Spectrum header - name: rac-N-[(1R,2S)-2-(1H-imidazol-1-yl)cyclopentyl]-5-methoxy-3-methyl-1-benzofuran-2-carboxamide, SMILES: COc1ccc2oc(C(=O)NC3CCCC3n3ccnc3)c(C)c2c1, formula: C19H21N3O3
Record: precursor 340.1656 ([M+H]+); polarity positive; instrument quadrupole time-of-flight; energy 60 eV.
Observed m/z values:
strong (>30%): 118.0418 [C6H4N3+] 133.0652 [C9H9O+] 189.0549 [C11H9O3+]
medium (5-30%): 69.0455 [C3H5N2+] 77.0394 [C6H5+] 79.0548 89.0394 90.0471 103.0548 [C8H7+] 145.0653 [C10H9O+] 146.0366 174.0320
weak (<5%): 102.0470 [C8H6+] 105.0707 [C8H9+] 115.0549 [C9H7+] 161.0600 [C10H9O2+]
